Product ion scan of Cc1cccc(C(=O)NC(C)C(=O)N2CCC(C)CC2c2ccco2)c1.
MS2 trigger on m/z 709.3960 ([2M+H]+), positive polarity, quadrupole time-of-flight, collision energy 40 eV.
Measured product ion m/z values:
- 355.201 | 0.27 C21H27N2O3+
- 190.087 | 0.14 C11H12NO2+
- 166.123 | 1.00 C10H16NO+
- 162.092 | 0.08 C10H12NO+
- 149.097 | 0.10 C10H13O+
